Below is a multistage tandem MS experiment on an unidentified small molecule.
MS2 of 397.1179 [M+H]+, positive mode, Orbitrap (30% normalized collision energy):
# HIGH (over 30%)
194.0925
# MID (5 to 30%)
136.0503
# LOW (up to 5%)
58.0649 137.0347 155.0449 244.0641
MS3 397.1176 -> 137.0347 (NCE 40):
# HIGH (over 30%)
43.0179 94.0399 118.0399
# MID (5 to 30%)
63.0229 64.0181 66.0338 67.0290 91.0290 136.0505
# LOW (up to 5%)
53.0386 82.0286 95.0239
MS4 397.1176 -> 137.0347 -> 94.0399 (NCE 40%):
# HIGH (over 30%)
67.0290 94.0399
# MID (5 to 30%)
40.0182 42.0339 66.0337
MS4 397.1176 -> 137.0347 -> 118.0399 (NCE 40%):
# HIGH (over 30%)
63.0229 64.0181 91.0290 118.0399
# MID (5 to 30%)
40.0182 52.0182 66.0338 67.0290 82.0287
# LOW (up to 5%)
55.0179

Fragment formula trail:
C19H18ClN6O2+ -(C13H13ClN4)-> C6H5N2O2+
1. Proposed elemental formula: C19H17ClN6O2
2. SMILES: CC(=O)c1cc(C(=O)NC(C)Cn2ccc(-c3ccc(C#N)c(Cl)c3)n2)[nH]n1
